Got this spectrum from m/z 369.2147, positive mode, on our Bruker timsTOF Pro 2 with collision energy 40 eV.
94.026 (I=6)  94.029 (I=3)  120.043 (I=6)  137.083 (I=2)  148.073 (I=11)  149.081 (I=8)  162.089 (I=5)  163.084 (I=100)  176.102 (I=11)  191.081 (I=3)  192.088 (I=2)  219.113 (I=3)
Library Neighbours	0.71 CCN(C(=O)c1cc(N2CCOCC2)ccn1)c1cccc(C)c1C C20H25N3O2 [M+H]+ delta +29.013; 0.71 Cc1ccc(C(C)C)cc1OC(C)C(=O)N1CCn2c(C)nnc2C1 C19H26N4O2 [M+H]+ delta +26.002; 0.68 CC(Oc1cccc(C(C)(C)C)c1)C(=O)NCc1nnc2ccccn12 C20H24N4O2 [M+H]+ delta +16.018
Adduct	[M+Na]+
Formula	C20H30N2O3
Fragments	163.084 C7H12N2NaO+; 149.081 C7H12NNaO+; 148.073 C7H11NNaO+
Groups	amide, benzene ring, piperidine
Smiles	Cc1ccc(C(C)C)c(OC(C)C(=O)N2CCC(C)CC2C(N)=O)c1
